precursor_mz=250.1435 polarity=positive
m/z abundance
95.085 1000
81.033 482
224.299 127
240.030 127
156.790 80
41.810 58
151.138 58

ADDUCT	[M+H-CH3OH]+
NEUTRAL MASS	281.1627
FORMULA	C15H23NO4
SMILES	COCC1(C(=O)O)CCCN1C(=O)CC1=CCCCC1
INSTRUMENT	Bruker timsTOF Pro 2
COLLISION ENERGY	40 eV
CCS	154.0
